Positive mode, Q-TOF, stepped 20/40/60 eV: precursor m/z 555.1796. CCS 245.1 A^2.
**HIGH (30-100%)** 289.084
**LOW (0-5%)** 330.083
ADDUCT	[2M+Na]+
NEUTRAL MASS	266.0943
FORMULA	C17H14O3
